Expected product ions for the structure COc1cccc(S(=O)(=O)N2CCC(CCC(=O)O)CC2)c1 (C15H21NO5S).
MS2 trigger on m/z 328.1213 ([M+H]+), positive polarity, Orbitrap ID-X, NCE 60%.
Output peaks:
95.049: 999
125.059: 882
82.065: 720
98.096: 534
92.025: 423
84.080: 343
172.042: 166
56.049: 161
77.038: 151
85.088: 151
79.054: 148
112.112: 143
107.049: 99
